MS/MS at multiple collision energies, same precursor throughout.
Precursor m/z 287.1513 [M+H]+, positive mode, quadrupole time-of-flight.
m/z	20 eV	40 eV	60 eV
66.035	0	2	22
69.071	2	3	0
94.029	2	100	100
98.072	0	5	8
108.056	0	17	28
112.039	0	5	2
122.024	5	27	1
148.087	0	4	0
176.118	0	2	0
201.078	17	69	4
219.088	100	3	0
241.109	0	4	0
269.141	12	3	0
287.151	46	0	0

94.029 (C5H4NO+) becomes the base peak at high energy, while 219.088 (C10H11N4O2+) holds that role at low energy.
Fragment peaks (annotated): 269.141 C15H17N4O+, 219.088 C10H11N4O2+, 201.078 C10H9N4O+, 122.024 C6H4NO2+, 108.056 C5H6N3+, 94.029 C5H4NO+, 66.035 C4H4N+
State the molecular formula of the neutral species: C15H18N4O2
Proposed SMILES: Cc1cc(NC(=O)c2cccc(=O)[nH]2)nn1C(C)C1CC1
Structure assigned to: N-[1-(1-cyclopropylethyl)-5-methyl-1H-pyrazol-3-yl]-6-oxo-1,6-dihydropyridine-2-carboxamide
